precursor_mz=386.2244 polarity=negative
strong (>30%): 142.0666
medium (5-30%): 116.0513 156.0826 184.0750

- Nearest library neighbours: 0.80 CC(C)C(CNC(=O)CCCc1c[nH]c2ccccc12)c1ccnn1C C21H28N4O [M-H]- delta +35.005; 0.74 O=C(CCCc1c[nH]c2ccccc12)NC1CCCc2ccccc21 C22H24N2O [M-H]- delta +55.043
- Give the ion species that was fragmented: [M-H]-
- Possible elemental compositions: C14H34FN5O4S (+0.3 ppm), C25H29N3O (+1.6 ppm), C16H36Cl2FN5 (-3.9 ppm), C18H26FN9 (+5.6 ppm); 43 CHNOPSFCl formulas within 10 ppm
- Determine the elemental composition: C25H29N3O
- Which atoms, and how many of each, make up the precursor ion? C25H28N3O-
- Putative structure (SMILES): O=C(CCCc1c[nH]c2ccccc12)N1CCN(CC=Cc2ccccc2)CC1
- Which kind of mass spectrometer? Bruker timsTOF Pro 2
- Energy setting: 60 eV
- CCS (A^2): 199.3
